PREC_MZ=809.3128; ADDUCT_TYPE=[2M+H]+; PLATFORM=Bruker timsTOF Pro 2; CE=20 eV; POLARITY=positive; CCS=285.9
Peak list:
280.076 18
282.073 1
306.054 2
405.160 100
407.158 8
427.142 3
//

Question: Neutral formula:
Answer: C19H24N4O4S
Question: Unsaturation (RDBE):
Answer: 10
Question: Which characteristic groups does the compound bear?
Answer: amide; imide; methoxy; urea; thioether; benzene ring
Question: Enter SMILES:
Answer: COc1ccc(-c2nnc(SC(C)C(=O)NC(=O)NC3CCCCC3)o2)cc1
